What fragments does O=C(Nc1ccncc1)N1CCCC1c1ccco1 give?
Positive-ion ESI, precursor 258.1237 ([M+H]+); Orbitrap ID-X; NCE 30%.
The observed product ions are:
Dominant, >30%:
121.039; 121.065; 138.091
Intermediate, 5-30%:
93.070; 95.049; 95.060; 103.054; 136.076; 164.071
Minor, <5%:
55.018; 70.065; 91.054; 96.044; 258.125
